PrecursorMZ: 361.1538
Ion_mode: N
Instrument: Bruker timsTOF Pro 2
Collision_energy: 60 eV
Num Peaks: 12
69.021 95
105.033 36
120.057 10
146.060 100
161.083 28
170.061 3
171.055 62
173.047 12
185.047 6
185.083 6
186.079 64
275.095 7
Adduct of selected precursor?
[M-H]-
Neutral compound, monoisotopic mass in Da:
362.1604
Determine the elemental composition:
C18H18N8O
2D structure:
Cc1nn(C)c2ncc(NC(=O)C(Cc3ccccc3)n3cnnn3)cc12
